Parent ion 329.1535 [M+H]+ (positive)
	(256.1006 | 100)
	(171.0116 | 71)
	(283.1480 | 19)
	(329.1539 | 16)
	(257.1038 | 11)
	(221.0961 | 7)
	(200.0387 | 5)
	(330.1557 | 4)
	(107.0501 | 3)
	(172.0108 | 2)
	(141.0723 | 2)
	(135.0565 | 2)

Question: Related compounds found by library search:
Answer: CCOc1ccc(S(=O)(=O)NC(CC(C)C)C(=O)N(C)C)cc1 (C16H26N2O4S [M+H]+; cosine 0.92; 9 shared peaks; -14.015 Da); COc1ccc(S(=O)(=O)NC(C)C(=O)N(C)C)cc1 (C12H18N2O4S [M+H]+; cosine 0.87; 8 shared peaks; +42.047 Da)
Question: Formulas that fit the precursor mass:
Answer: C14H22FN4O2P (-0.7 ppm), C15H24N2O4S (+1.7 ppm), C10H25ClN6O2S (+4.3 ppm), C11H17F5N6 (+8.3 ppm); 49 CHNOPSFCl formulas within 10 ppm
Question: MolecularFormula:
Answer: C15H24N2O4S
Question: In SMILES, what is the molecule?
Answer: COc1ccc(S(=O)(=O)NC(CC(C)C)C(=O)N(C)C)cc1
Question: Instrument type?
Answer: Bruker timsTOF Pro 2
Question: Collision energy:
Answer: 20 eV
Question: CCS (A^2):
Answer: 174.4
